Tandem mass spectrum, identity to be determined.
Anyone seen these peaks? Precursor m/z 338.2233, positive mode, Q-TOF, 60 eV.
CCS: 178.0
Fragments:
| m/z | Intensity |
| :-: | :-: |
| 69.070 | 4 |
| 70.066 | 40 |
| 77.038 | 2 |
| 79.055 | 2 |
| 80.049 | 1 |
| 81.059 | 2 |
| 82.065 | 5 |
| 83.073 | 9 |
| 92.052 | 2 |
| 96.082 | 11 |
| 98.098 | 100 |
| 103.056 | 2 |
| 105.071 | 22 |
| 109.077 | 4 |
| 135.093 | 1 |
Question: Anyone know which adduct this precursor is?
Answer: [M+H]+
Question: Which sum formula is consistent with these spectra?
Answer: C21H27N3O
Question: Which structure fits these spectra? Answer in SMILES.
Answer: Cc1ccc(CC(=O)Nc2ccccc2NC2CCN(C)CC2)cc1
